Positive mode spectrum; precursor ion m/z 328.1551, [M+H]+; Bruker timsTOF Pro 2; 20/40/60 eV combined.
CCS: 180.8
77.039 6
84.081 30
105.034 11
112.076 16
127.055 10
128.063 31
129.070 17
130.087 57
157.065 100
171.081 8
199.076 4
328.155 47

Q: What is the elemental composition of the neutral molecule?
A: C19H21NO4
Q: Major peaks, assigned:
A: 157.065 C11H9O+; 130.087 C6H12NO2+; 129.070 C10H9+; 128.063 C10H8+; 127.055 C10H7+; 112.076 C6H10NO+; 105.034 C7H5O+; 84.081 C5H10N+
Q: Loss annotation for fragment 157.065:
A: C8H13NO3
Q: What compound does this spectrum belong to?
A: 3-methyl-1-[3-(5-phenylfuran-2-yl)propanoyl]pyrrolidine-3-carboxylic acid
Q: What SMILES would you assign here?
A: CC1(C(=O)O)CCN(C(=O)CCc2ccc(-c3ccccc3)o2)C1
